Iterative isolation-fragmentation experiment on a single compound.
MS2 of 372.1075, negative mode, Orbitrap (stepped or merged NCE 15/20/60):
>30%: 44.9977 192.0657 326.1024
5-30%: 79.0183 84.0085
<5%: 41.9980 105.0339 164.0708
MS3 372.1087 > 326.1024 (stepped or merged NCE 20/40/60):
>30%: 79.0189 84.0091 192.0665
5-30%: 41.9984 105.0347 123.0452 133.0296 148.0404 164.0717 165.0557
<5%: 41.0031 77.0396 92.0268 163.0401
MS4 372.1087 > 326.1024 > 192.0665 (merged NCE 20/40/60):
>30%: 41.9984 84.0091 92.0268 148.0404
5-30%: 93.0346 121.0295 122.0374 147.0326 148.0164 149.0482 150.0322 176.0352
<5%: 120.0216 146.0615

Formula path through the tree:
C19H18NO7- -(CH2O2)-> C18H16NO5- -(C8H6O2)-> C10H10NO3-
Which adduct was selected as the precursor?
[M+HCOO]-
Which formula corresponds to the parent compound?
C18H17NO5
Predicted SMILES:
COc1cccc(C(=O)NCC(O)c2ccc(-c3ccco3)o2)c1
